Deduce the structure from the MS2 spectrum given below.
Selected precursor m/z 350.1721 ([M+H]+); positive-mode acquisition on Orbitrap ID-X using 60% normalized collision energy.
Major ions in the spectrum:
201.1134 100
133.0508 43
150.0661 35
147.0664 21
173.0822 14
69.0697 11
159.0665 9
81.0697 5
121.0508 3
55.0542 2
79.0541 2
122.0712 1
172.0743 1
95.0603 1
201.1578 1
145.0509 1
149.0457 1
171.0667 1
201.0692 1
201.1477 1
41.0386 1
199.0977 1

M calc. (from [M+H]+): 350.1721 - 1.0073 = 349.1648 Da
25 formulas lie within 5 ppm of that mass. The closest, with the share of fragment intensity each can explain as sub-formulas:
C18H19N7O -0.8 ppm, 100%
C10H23N9O3S +1.1 ppm, 64%
C15H20FN7O2 -4.1 ppm, 100%
C17H23F4NO2 -4.8 ppm, 58%
Rather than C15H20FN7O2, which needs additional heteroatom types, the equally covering C18H19N7O is selected (-0.8 ppm, RDBE 13).
Working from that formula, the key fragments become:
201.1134 C11H13N4+, loss of C7H7N3O
173.0822 C9H9N4+, loss of C9H11N3O
159.0665 C8H7N4+, loss of C10H13N3O
150.0661 C7H8N3O+, loss of C11H12N4
147.0664 C7H7N4+, loss of C11H13N3O
133.0508 C6H5N4+, loss of C12H15N3O
69.0697 C5H9+, loss of C13H11N7O
Fragments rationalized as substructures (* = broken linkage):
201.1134 *CC1CCN(c2nccc(C#N)n2)CC1
173.0822 *CCN(CC*)c1nccc(C#N)n1
150.0661 *Oc1ccc2nc(C)cn2n1
These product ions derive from Cc1cn2nc(OCC3CCN(c4nccc(C#N)n4)CC3)ccc2n1, molecular formula C18H19N7O.
